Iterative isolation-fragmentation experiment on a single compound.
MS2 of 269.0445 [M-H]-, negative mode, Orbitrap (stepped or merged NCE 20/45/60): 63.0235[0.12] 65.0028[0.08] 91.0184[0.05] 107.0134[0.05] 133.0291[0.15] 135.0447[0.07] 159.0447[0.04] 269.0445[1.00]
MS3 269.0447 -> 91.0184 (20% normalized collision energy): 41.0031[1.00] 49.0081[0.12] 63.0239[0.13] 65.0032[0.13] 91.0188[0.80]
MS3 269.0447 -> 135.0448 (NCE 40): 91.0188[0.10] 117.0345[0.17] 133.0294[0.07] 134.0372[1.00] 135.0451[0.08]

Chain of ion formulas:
C15H9O5- -(C9H6O4)-> C6H3O-
C15H9O5- -(C7H2O3)-> C8H7O2-
FORMULA: C15H10O5
CLASS: Phenylpropanoids and polyketides > Isoflavonoids > Isoflav-2-enes
NP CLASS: Shikimates and Phenylpropanoids / Isoflavonoids
SMILES: O=c1c(-c2ccc(O)cc2)coc2cc(O)cc(O)c12
NAME: genistein
